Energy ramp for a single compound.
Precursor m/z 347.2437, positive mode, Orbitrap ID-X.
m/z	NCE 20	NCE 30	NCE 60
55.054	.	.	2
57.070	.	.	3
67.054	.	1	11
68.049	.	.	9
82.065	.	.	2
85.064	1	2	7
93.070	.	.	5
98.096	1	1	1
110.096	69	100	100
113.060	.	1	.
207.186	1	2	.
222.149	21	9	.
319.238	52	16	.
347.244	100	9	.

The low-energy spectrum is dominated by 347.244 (C19H31N4O2+), the high-energy spectrum by 110.096 (C7H12N+).
ADDUCT	[M+H]+
FORMULA	C19H30N4O2
SMILES	CC(C)(C)c1cn(C2CC3CCC(C2)N3C(=O)C2CCOCC2)nn1
